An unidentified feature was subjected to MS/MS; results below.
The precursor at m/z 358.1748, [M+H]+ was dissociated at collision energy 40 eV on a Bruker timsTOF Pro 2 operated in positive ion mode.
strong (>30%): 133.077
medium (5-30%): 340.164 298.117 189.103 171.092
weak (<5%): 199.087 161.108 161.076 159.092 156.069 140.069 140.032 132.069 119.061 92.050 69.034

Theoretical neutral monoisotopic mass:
357.1664
Best-matching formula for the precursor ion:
C17H23F3N3O2+
Fragment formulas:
340.164 C17H21F3N3O+, 298.117 C14H15F3N3O+, 189.103 C11H13N2O+, 171.092 C11H11N2+, 133.077 C8H9N2+
Fragment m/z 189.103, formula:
C11H13N2O+
Mass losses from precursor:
H2O (water) to 340.164
Proposed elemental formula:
C17H22F3N3O2
How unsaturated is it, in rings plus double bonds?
7
Which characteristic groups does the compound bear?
amide, lactam, aniline nitrogen, benzene ring, trifluoromethyl
Structure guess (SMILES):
CC1CN(CC(=O)N(CC(F)(F)F)C(C)C)c2ccccc2NC1=O
